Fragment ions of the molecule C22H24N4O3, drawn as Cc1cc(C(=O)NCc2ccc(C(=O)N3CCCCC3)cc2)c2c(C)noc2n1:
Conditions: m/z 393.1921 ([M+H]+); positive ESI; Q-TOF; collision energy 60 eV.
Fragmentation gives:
mass:
84.082; 89.039; 90.047; 91.055; 105.058; 106.030; 118.042; 118.066; 147.056; 173.120; 174.129; 175.051; 184.113; 201.115; 202.122; 308.103
Rel. Int.:
8; 11; 6; 100; 10; 9; 4; 4; 16; 4; 33; 18; 6; 5; 4; 4
ion:
C5H10N+; C7H5+; C7H6+; C7H7+; C7H7N+; -; -; C8H8N+; C8H7N2O+; C12H15N+; C12H16N+; C9H7N2O2+; C13H14N+; -; C13H16NO+; C17H14N3O3+
